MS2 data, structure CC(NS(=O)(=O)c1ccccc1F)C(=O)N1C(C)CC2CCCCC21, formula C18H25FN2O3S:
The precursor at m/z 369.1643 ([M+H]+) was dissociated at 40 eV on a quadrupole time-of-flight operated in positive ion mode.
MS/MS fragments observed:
>30%	158.991 [C6H4FO2S+]	202.034 [C8H9FNO2S+]	81.070 [C6H9+]
5-30%	140.144 [C9H18N+]	123.117 [C9H15+]	95.029 [C6H4F+]	67.054 [C5H7+]	204.031	160.988
<5%	138.128 [C9H16N+]	111.024	79.054 [C6H7+]	166.159 [C11H20N+]	123.036	166.123
CCS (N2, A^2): 181.9
